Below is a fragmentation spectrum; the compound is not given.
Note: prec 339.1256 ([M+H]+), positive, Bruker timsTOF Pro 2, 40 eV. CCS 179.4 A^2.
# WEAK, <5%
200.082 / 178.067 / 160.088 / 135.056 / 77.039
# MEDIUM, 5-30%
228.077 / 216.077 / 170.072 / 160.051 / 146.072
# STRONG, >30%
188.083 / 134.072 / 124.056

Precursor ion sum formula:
C18H16FN4O2+
Are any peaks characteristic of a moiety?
77.039 = phenyl
Neutral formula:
C18H15FN4O2
Putative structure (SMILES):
O=C(Nc1nc2ccccc2[nH]1)C1CC(=O)N(c2ccccc2F)C1
